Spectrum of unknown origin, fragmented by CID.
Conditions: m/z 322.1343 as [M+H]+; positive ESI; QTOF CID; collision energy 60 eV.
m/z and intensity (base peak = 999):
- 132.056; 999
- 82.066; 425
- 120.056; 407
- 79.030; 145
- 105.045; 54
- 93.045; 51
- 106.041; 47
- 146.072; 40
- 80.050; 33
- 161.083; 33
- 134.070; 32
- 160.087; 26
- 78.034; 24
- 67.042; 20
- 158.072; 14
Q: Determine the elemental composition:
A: C14H19N5O2S
Q: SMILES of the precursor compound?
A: O=S(=O)(NC1CC1)C1CCN(Cc2cnc3cnccn23)C1
